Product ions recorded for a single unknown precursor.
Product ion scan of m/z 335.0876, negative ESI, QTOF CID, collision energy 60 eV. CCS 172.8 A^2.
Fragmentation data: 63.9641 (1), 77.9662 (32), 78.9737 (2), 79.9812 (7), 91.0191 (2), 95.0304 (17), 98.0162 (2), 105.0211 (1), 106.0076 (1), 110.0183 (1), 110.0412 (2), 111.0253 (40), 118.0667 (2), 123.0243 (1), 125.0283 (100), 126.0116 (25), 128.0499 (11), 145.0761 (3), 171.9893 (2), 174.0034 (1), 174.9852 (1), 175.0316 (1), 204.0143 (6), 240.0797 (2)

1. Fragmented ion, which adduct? [M-H]-
2. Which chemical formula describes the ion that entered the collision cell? C16H16FN2O3S-
3. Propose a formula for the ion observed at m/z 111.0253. C6H4FO-
4. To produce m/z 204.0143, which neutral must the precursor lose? C9H9N
5. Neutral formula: C16H17FN2O3S
6. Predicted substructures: methoxy, primary amine, sulfonamide, benzene ring, aryl fluoride
7. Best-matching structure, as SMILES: COc1ccc(F)cc1S(=O)(=O)NC1Cc2ccccc2C1N
